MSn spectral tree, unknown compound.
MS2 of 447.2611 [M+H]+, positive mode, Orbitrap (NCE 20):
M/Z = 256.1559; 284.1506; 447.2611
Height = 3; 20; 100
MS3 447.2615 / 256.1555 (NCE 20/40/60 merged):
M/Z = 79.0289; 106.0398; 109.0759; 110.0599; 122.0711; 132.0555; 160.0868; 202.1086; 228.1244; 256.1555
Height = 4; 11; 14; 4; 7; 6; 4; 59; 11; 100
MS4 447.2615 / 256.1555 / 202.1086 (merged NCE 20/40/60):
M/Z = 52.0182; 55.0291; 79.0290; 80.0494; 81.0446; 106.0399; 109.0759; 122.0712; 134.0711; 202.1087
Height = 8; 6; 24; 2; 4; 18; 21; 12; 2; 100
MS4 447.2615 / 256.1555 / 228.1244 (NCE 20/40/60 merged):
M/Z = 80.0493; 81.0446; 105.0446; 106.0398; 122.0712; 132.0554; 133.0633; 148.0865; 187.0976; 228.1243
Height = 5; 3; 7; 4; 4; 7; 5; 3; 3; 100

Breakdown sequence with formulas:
C24H31N8O+, minus C10H13N3O gives C14H18N5+, minus C4H6 gives C10H12N5+
C24H31N8O+, minus C10H13N3O gives C14H18N5+, minus C2H4 gives C12H14N5+
Molecular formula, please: C24H30N8O
Deduced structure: Cc1cc(C)n(-c2ccnc(N3CCC(C(=O)N4CCN(c5ccccn5)CC4)CC3)n2)n1
